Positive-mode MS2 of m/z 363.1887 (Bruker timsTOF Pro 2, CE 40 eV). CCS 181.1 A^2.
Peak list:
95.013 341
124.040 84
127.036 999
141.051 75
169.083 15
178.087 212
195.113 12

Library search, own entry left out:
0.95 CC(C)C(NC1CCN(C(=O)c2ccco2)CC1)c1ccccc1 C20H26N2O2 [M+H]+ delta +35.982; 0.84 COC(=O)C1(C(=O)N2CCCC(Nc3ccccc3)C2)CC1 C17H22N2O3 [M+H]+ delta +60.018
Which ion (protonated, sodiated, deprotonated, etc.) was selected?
[M+H]+
Possible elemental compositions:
C20H24F2N2O2 (+2.3 ppm), C19H29ClF2O2 (-2.7 ppm), C20H27FN2OS (-3.8 ppm), C17H28ClF5 (+4.0 ppm), C18H32FO2PS (-8.4 ppm); 58 CHNOPSFCl formulas within 10 ppm
Based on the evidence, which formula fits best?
C20H24F2N2O2
In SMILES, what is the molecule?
CC(C)C(NC1CCN(C(=O)c2ccco2)CC1)c1cc(F)ccc1F
